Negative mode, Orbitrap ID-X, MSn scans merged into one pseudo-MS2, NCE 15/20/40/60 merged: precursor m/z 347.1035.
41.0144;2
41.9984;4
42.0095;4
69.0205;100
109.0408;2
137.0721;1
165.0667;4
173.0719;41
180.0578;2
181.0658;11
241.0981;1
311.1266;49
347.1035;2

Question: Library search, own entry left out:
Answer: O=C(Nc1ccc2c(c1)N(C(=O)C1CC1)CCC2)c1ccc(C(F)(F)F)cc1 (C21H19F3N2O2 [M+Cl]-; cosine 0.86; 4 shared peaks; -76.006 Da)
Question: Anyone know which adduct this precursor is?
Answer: [M+Cl]-
Question: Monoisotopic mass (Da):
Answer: 312.1335
Question: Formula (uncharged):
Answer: C15H16N6O2
Question: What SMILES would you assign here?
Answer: Cc1cc(=O)[nH]c2cc(NC(=O)CCCn3cnnn3)ccc12
